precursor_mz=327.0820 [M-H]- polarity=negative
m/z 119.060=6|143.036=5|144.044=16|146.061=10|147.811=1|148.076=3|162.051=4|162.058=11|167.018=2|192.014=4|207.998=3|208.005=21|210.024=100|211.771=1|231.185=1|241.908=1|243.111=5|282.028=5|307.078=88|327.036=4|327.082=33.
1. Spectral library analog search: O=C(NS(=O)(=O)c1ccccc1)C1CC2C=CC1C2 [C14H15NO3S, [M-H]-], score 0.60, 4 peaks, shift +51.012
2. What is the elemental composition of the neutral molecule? C14H17FN2O4S
3. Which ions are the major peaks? 307.078 C14H15N2O4S-, 210.024 C9H8NO3S-, 146.061 C9H8NO-
4. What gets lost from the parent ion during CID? FH (hydrogen fluoride) to 307.078
5. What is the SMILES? O=C1NCCc2ccc(S(=O)(=O)N3CC(F)CC3CO)cc21
6. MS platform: Bruker timsTOF Pro 2
7. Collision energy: 20/40/60 eV combined
8. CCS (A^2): 172.0
